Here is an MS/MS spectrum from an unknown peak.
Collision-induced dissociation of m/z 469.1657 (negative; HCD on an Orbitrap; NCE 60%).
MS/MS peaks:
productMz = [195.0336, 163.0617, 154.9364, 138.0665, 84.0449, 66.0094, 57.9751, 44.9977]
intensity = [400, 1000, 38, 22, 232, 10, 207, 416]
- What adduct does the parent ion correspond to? [M+HCOO]-
- What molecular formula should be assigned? C21H24N6O2S
- What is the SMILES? O=C(NCCc1c[nH]c2ccccc12)C1CCCN1c1nnc(N2CCCC2=O)s1
